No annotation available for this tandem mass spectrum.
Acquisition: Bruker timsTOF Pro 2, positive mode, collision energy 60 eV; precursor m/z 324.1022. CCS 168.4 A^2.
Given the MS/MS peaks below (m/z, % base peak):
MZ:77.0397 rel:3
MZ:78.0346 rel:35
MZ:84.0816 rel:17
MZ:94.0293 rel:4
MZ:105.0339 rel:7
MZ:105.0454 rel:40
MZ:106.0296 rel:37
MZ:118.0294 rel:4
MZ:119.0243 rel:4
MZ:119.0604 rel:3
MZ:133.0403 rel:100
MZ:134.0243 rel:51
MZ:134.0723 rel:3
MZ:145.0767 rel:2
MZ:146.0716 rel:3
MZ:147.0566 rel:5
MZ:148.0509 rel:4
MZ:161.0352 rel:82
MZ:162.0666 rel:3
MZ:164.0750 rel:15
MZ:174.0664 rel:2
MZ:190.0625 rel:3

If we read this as [M+H]+, the neutral should be 324.1022 - 1.0073 = 323.0949 Da.
Elemental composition C14H17N3O4S (+2.9 ppm, RDBE 8), picked from 66 formulas within 10 ppm.
Working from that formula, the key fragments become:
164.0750 C6H14NO2S+, loss of C8H4N2O2
161.0352 C8H5N2O2+, loss of C6H13NO2S
147.0566 C8H7N2O+, loss of C6H11NO3S
133.0403 C7H5N2O+, loss of C7H13NO3S
105.0454 C6H5N2+, loss of C8H13NO4S
84.0816 C5H10N+, loss of C9H8N2O4S
78.0346 C5H4N+, loss of C9H14N2O4S
Observed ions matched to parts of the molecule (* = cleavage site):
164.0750 *N1CCC(CS(C)(=O)=O)C1
161.0352 *C(=O)c1c[nH]nc1-c1ccoc1
133.0403 *c1c[nH]nc1-c1ccoc1
84.0816 *CC1CCN(*)C1
With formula C14H17N3O4S, the structure that explains the spectrum is O=C(c1c[nH]nc1-c1ccoc1)N1CCC(CS(C)(=O)=O)C1.
